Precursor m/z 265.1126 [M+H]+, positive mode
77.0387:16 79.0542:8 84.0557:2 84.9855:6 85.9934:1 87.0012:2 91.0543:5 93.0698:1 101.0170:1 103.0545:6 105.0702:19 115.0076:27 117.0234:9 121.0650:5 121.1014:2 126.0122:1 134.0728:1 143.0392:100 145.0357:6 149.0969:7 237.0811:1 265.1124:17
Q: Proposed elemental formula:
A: C12H16N4OS
Q: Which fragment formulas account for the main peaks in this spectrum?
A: 149.0969 C10H13O+; 143.0392 C4H7N4S+; 117.0234 C2H5N4S+; 115.0076 C2H3N4S+; 105.0702 C8H9+; 84.9855 C2HN2S+; 79.0542 C6H7+; 77.0387 C6H5+
Q: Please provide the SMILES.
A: Cc1cccc(C)c1OCCSc1nnc(N)[nH]1
Q: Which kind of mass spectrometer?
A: Bruker timsTOF Pro 2
Q: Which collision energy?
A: stepped 20/40/60 eV
Q: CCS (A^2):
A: 159.4
